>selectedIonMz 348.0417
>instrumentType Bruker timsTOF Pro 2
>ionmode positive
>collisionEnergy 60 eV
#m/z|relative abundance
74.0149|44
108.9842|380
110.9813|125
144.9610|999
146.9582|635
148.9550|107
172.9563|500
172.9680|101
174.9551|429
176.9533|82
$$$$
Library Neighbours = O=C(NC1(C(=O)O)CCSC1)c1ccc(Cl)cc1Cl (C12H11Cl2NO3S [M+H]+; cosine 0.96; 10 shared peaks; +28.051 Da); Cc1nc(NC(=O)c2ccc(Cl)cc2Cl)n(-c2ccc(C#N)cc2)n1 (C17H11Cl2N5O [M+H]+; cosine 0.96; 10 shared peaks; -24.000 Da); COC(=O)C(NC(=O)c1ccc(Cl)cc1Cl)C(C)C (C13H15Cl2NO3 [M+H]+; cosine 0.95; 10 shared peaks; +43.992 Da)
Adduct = [M+H]+
Neutral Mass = 347.0341
Formula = C15H11Cl2N5O
Precursor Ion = C15H12Cl2N5O+
Fragments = 172.9563 C7H3Cl2O+; 144.9610 C6H3Cl2+; 108.9842 C6H2Cl+
Rdbe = 12
Groups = amide, benzene ring, pyrazole, aryl chloride
Smiles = Cc1ccc(-n2nccc2NC(=O)c2ccc(Cl)cc2Cl)nn1
